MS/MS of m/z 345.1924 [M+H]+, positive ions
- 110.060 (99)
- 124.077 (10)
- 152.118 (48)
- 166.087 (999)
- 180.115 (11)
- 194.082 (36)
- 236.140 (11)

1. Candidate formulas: C9H26FN8O3P (+0.5 ppm), C18H24N4O3 (+0.8 ppm), C13H24F4N4O2 (+4.6 ppm); 44 CHNOPSFCl formulas within 10 ppm
2. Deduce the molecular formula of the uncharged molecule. C18H24N4O3
3. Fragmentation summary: 166.087 C9H12NO2+; 152.118 C8H14N3+; 110.060 C6H8NO+
4. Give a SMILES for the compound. Cc1ccn(CC(C)(O)C(=O)N2CCC(c3c[nH]cn3)CC2)c(=O)c1
5. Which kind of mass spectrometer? Bruker timsTOF Pro 2
6. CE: 40 eV
7. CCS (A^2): 179.4
